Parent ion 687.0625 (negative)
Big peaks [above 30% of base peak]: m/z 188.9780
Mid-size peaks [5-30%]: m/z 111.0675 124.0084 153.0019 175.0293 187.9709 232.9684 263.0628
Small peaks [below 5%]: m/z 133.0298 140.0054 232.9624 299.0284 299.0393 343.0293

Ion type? [2M-H]-. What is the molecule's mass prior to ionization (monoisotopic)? 344.0346. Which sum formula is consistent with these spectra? C12H13ClN4O4S. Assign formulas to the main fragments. 232.9684 C8H6ClO4S-, 188.9780 C7H6ClO2S-, 175.0293 C4H7N4O2S-, 133.0298 C8H5O2-, 111.0675 C4H7N4-. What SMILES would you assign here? Cc1c(Cl)cc(S(=O)(=O)Nc2nnn(C)c2C)cc1C(=O)O. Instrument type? Bruker timsTOF Pro 2. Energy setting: 60 eV. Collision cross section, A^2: 234.6.
